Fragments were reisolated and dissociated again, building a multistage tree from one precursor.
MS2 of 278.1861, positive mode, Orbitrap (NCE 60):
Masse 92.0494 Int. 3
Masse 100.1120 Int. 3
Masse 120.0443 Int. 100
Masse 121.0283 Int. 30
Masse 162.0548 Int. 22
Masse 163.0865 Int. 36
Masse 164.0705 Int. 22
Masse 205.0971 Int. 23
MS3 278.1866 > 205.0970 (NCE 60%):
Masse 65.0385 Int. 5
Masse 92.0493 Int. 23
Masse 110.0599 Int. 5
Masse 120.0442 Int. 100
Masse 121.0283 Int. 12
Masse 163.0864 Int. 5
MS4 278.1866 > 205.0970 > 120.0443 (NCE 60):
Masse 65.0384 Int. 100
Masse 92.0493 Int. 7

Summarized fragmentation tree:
C15H24N3O2+ -(C4H11N)-> C11H13N2O2+ -(C4H7NO)-> C7H6NO+
Name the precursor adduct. [M+H]+. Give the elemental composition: C15H23N3O2. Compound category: Benzenoids > Benzene and substituted derivatives > Benzoic acids and derivatives. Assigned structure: CCN(CC)CCNC(=O)c1ccc(NC(C)=O)cc1. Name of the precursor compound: N-Acetylprocainamide.
